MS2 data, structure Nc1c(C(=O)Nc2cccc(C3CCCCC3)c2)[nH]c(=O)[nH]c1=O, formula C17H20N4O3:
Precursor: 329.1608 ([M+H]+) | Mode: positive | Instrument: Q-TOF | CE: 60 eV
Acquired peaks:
Dominant (30-100%):
126.030 [C4H4N3O2+]
Intermediate (5-30%):
109.004 [C4HN2O2+]	83.025 [C3H3N2O+]	70.040	176.144 [C12H18N+]	91.055 [C7H7+]	154.025 [C5H4N3O3+]
Minor (0-5%):
94.066 [C6H8N+]
